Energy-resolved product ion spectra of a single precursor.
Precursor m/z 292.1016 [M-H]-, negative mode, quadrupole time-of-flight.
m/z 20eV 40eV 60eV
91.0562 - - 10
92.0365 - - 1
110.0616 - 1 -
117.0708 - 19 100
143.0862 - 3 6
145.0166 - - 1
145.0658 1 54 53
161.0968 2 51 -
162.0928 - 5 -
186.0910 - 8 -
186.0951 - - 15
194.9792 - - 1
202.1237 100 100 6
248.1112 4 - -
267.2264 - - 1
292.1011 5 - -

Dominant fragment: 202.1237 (C13H16NO-) at low energy, 117.0708 (C9H9-) at high energy.
Formula	C15H19NO3S
Smiles	Cc1cccc(CCC(=O)NC2(C(=O)O)CCSC2)c1
